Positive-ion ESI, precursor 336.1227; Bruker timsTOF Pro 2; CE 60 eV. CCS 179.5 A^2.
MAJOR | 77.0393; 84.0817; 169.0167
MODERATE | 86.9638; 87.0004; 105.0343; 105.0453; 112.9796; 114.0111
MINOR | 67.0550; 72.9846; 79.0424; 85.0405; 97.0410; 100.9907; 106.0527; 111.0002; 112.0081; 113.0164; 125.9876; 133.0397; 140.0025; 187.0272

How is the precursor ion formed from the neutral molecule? [M+H]+. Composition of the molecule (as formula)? C15H18ClN5O2. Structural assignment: O=C(NC1CCCC1Oc1cn[nH]c1)c1[nH]nc(C2CC2)c1Cl. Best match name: 4-chloro-3-cyclopropyl-N-[(1S,2R)-2-(1H-pyrazol-4-yloxy)cyclopentyl]-1H-pyrazole-5-carboxamide.
